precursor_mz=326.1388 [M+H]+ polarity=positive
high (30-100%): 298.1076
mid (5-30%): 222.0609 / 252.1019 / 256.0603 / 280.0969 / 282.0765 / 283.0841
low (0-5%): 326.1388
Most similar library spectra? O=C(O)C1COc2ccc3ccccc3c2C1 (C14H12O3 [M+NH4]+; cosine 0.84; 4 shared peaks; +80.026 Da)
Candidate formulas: C19H19NO4 (+0.4 ppm), C12H19N7O2S (-1.8 ppm), C7H19F4N7OS (+2.2 ppm), C14H22F3NO2S (-2.5 ppm), C14H28ClNOS2 (+4.4 ppm); 21 CHNOPSFCl formulas within 5 ppm
What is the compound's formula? C19H19NO4
What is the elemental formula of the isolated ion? C19H20NO4+
Annotate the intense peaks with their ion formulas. 298.1076 C17H16NO4+, 283.0841 C16H13NO4+, 280.0969 C17H14NO3+, 256.0603 C14H10NO4+, 252.1019 C16H14NO2+
Propose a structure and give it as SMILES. CCOC(=O)c1cc2c(=O)c3cc(C(C)C)ccc3oc2nc1C
MS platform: Orbitrap ID-X
Collision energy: NCE 45%
